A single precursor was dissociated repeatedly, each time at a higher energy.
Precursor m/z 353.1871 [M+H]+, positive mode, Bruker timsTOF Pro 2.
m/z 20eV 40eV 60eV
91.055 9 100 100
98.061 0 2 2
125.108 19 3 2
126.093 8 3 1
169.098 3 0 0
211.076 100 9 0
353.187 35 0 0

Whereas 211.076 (C14H11O2+) is the most intense fragment under gentle conditions, 91.055 (C7H7+) prevails under harsh ones.
Formula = C21H24N2O3
Smiles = O=C(NCCCN1CCCC1=O)c1ccc(OCc2ccccc2)cc1
